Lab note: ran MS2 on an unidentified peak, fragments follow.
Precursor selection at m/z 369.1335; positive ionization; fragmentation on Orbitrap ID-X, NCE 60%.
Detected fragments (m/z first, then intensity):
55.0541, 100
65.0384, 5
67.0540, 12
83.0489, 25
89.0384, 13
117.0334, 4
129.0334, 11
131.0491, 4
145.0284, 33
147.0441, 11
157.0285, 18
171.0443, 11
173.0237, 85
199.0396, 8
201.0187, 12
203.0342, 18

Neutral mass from [M+H-H2O]+: 369.1335 + 17.0033 = 386.1368 Da.
Entry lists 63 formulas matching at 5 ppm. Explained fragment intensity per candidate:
C21H22O7 +0.6 ppm, 100%
C14H22N6O5S -1.2 ppm, 100%
C19H24F2O4S +1.2 ppm, 100%
Tied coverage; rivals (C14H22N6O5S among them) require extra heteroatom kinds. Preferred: C21H22O7, +0.6 ppm, RDBE 11.
Fragment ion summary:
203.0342 C11H7O4+, loss of C10H14O2
173.0237 C10H5O3+, loss of C11H16O3
157.0285 C10H5O2+, loss of C11H16O4
83.0489 C5H7O+, loss of C16H14O5
55.0541 C4H7+, loss of C17H14O6
Parts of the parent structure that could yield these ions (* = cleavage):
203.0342 *Oc1c2occc2cc2ccc(=O)oc12
83.0489 *C(=O)C(C)=CC
55.0541 *C(C)=CC
Name: Tomasin; Formula: C21H22O7; SMILES: CC=C(C)C(=O)OC(COc1c2occc2cc2ccc(=O)oc12)C(C)(C)O
Configuration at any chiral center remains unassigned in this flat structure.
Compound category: Furanocoumarins
